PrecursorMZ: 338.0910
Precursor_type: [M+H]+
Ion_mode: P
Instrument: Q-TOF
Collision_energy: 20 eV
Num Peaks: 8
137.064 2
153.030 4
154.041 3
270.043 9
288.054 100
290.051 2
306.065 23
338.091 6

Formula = C15H16ClN3O4
Fragments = 306.065 C14H13ClN3O3+, 288.054 C14H11ClN3O2+, 270.043 C14H9ClN3O+
Neutral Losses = CH4O (methanol) to 306.065
Smiles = COC(CNC(=O)c1n[nH]c(C)c1C(=O)O)c1cccc(Cl)c1
